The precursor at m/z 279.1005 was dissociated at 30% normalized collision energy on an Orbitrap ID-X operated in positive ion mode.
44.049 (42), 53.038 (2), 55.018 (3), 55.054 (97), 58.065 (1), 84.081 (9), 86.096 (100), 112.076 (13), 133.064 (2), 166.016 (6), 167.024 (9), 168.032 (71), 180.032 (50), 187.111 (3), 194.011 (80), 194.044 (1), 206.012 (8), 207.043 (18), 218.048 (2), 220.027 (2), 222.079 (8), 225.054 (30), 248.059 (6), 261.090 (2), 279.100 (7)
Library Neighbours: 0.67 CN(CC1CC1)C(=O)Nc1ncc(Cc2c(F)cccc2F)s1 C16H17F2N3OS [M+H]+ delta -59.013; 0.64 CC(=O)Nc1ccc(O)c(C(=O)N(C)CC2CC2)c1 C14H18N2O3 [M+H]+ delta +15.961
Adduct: [M+H]+
Neutral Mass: 278.0934
Formula: C13H15ClN4O
Smiles: CN(CC1CC1)C(=O)Nc1ccc(Cl)c2cn[nH]c12
